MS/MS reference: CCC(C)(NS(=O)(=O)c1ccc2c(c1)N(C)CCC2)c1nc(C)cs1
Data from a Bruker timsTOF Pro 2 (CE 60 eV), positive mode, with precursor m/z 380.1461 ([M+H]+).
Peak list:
over 30%: [112.022	113.030	139.046	154.069]
5 to 30%: [73.012	100.022	126.038	138.038]
up to 5%: [70.996	72.004	82.066	146.097]
